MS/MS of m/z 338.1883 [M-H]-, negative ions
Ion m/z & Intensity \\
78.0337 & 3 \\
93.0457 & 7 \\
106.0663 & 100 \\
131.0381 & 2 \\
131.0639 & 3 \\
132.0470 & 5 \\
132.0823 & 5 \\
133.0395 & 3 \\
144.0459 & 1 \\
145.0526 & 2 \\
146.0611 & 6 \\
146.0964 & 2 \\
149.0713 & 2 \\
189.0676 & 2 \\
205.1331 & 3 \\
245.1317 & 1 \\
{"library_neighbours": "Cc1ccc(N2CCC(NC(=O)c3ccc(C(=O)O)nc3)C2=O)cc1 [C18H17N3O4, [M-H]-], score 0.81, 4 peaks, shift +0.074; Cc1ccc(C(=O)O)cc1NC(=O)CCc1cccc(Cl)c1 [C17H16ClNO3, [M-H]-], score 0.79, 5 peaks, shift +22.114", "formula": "C20H25N3O2", "fragments": "205.1331 C12H17N2O-; 146.0611 C9H8NO-; 132.0823 C9H10N-; 132.0470 C8H6NO-; 106.0663 C7H8N-", "smiles": "CCC(C)NC(=O)c1ccc(NC(=O)CCc2ccncc2)c(C)c1", "instrument": "Bruker timsTOF Pro 2", "collision_energy": "60 eV", "ccs": "198.8"}
